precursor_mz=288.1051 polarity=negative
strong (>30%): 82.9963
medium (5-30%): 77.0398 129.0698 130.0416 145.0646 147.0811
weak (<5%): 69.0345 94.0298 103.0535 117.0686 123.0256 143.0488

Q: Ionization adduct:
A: [M-H]-
Q: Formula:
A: C16H19NO2S
Q: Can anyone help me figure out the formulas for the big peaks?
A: 145.0646 C10H9O-, 129.0698 C10H9-, 82.9963 C4H3S-
Q: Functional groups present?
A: amide, alcohol, benzene ring, thiophene
Q: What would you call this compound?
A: N-(2-benzyl-3-hydroxy-2-methylpropyl)thiophene-3-carboxamide
Q: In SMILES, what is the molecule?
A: CC(CO)(CNC(=O)c1ccsc1)Cc1ccccc1
Q: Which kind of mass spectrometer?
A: Bruker timsTOF Pro 2
Q: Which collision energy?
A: 60 eV
Q: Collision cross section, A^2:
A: 170.2
